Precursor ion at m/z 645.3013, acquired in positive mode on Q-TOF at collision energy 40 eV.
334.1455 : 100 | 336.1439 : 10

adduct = [2M+Na]+
formula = C16H25NO3S
